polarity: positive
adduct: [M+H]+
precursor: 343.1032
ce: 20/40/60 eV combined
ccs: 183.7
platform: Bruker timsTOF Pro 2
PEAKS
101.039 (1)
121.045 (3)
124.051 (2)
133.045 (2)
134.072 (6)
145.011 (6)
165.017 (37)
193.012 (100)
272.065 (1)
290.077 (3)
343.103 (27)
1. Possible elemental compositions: C16H22O4S2 (-0.1 ppm), C12H18F3N2O4P (+0.9 ppm), C17H15FN4OS (+2.5 ppm), C13H24Cl2N2O2S (+6.9 ppm); 88 CHNOPSFCl formulas within 10 ppm
2. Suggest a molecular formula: C17H15FN4OS
3. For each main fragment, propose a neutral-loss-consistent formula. 193.012 C10H6FOS+; 165.017 C9H6FS+; 134.072 C7H8N3+
4. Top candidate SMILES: Cc1cc(NC(=O)c2sc3ccc(F)cc3c2C)n(CCC#N)n1
